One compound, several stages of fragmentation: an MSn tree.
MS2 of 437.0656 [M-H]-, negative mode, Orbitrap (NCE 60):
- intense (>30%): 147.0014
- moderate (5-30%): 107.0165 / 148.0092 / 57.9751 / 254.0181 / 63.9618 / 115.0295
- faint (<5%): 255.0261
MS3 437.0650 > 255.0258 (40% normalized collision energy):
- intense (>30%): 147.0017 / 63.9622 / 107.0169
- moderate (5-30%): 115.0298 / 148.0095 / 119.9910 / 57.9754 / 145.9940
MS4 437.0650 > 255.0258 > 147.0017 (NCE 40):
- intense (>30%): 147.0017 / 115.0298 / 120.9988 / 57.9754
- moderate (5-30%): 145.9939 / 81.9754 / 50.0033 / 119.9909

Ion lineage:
C19H21N2O4S3- -(C9H10O2S)-> C10H11N2O2S2- -(C3H8O2S)-> C7H3N2S-
{"formula": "C19H22N2O4S3", "class": "Sulfanilides", "name": "1-(2,5-DIMETHYLPHENYL)-N-[2-(PROPANE-1-SULFONYL)-1,3-BENZOTHIAZOL-6-YL]METHANESULFONAMIDE", "smiles": "CCCS(=O)(=O)c1nc2ccc(NS(=O)(=O)Cc3cc(C)ccc3C)cc2s1"}
